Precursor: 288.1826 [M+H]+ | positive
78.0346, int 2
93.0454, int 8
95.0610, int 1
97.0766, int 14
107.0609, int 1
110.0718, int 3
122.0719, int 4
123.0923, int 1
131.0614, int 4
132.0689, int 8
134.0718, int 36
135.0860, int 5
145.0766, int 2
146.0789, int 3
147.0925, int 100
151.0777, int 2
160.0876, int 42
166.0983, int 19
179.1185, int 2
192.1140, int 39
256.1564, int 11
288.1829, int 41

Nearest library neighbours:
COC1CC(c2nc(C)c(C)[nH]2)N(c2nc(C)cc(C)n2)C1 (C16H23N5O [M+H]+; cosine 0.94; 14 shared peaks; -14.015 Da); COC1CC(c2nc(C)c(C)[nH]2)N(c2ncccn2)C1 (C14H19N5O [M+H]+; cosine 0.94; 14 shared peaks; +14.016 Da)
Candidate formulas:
C7H23ClFN9 (+1.5 ppm), C12H22FN5O2 (-1.5 ppm), C15H21N5O (+2.5 ppm), C10H21F4N5 (+7.0 ppm); 10 CHNOPSFCl formulas within 10 ppm
What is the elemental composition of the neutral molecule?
C15H21N5O
What's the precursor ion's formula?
C15H22N5O+
So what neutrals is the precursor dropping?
CH4O (methanol) to 256.1564
2D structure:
COC1CC(c2nc(C)c(C)[nH]2)N(c2nccc(C)n2)C1
Structure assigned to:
2-[(2S,4R)-2-(4,5-dimethyl-1H-imidazol-2-yl)-4-methoxypyrrolidin-1-yl]-4-methylpyrimidine
Which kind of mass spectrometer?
Bruker timsTOF Pro 2
Which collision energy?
stepped 20/40/60 eV
Collision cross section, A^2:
166.6
